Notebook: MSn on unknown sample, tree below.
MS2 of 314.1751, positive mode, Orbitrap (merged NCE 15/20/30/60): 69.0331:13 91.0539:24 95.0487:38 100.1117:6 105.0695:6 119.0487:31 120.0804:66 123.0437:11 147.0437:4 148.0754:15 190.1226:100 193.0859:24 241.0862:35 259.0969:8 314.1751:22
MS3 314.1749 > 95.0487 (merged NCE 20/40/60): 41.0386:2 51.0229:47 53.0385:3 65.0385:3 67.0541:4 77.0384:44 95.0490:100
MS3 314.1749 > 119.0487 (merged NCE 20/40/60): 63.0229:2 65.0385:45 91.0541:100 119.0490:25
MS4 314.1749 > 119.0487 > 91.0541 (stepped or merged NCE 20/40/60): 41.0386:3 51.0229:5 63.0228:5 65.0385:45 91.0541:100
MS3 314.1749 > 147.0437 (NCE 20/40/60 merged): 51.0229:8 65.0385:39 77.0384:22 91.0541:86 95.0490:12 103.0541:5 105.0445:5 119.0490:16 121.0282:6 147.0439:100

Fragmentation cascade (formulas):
C19H24NO3+ -(C13H17NO2)-> C6H7O+
C19H24NO3+ -(C11H17NO2)-> C8H7O+ -(CO)-> C7H7+
C19H24NO3+ -(C10H17NO)-> C9H7O2+
Adduct	[M+H]+
Formula	C19H23NO3
Smiles	COc1ccccc1OCCCC(=O)Nc1ccc(C)c(C)c1
Name	N-(3,4-dimethylphenyl)-4-(2-methoxyphenoxy)butanamide
